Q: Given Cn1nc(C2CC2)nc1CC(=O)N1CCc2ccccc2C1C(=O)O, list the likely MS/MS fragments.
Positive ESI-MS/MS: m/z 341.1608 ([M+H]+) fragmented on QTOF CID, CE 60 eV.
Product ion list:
strong (>30%): 132.0814 [C9H10N+]
medium (5-30%): 94.0659 95.0611 96.0689 105.0706 [C8H9+] 115.0549 [C9H7+] 117.0582 [C8H7N+] 136.0876 [C7H10N3+] 164.0830 [C8H10N3O+]
weak (<5%): 109.0766 121.0641 [C8H9O+] 136.0510 [C6H6N3O+]
